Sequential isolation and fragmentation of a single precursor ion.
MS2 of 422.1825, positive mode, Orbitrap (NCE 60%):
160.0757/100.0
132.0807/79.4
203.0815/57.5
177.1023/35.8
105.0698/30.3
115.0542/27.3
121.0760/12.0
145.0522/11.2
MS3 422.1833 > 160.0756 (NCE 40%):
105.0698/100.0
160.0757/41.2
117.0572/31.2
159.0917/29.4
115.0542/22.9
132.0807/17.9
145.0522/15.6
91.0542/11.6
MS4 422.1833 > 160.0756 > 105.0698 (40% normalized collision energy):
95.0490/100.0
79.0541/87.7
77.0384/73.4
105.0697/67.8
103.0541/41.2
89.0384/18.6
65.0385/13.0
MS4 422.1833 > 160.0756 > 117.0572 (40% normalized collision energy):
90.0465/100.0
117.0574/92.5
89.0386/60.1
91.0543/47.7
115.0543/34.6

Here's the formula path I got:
C22H24N5O4+ -(C12H14N4O3)-> C10H10NO+ -(C2HNO)-> C8H9+
C22H24N5O4+ -(C12H14N4O3)-> C10H10NO+ -(C2H3O)-> C8H7N+
{"adduct": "[M+H]+", "formula": "C22H23N5O4", "smiles": "CC1(c2ccc(CNC(=O)Nc3ccc(N4CCCC4=O)cc3)cc2)NC(=O)NC1=O"}
